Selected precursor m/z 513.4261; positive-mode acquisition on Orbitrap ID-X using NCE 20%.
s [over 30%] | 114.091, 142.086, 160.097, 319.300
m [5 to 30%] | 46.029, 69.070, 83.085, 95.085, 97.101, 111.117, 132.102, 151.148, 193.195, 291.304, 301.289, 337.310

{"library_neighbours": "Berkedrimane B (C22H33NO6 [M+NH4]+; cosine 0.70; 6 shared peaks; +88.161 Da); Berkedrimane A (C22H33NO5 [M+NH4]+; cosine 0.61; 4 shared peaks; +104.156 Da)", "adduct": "[M+NH4]+", "candidate_formulas": "C29H53NO5 (-0.2 ppm), C25H49F4N5 (-0.3 ppm), C30H57NS2 (-2.0 ppm); 14 CHNOPSFCl formulas within 5 ppm", "formula": "C29H53NO5", "fragments": "337.310 C22H41O2+; 319.300 C22H39O+; 301.289 C22H37+; 193.195 C14H25+; 160.097 C7H14NO3+; 142.086 C7H12NO2+; 114.091 C6H12NO+; 97.101 C7H13+", "class": "Carboxylic acids and derivatives / Amino acids, peptides, and analogues", "smiles": "CCCCCCCCCCCC(CC1OC(=O)C1CCCCCC)OC(=O)C(CC(C)C)NC=O", "name": "orlistat"}
